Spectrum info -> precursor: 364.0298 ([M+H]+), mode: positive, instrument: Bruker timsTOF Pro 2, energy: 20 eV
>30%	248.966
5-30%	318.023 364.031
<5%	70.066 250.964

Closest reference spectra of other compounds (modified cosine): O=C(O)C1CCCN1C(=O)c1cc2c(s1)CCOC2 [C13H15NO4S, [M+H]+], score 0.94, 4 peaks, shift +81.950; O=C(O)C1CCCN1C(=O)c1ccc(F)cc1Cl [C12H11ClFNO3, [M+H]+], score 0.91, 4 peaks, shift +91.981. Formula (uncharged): C15H14BrN3O3. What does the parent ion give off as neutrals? CH2O2 (formic acid (or H2O + CO)) to 318.023. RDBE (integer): 10. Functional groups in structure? carboxylic acid, amide, benzene ring, pyrrolidine, pyrazole, aryl bromide. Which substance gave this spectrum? (2R)-1-[1-(3-bromophenyl)-1H-pyrazole-4-carbonyl]pyrrolidine-2-carboxylic acid. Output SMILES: O=C(O)C1CCCN1C(=O)c1cnn(-c2cccc(Br)c2)c1.
